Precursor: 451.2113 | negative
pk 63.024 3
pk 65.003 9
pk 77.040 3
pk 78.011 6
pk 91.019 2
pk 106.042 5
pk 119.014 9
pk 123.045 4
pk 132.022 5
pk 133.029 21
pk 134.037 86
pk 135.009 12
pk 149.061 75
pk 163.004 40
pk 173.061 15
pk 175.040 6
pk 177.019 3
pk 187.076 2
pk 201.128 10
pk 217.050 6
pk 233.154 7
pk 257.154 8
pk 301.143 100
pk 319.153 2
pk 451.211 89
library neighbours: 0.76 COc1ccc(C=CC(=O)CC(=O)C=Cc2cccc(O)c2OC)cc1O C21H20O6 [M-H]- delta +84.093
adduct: [M-H]-
formula: C27H32O6
fragments: 301.143 C18H21O4-, 163.004 C8H3O4-, 149.061 C9H9O2-, 134.037 C8H6O2-, 133.029 C8H5O2-
np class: Shikimates and Phenylpropanoids > Flavonoids
smiles: c1cc(O)cc(OC)c1C1CC(=O)c2c(OC)cc(O)c(CC(CC=C(C)C)C(=C)C)c2O1
name: (2S)-2'-methoxykurarinone
main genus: Sophora
instrument: Orbitrap ID-X, MSn scans merged into one pseudo-MS2
collision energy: merged NCE 20/30/40/60
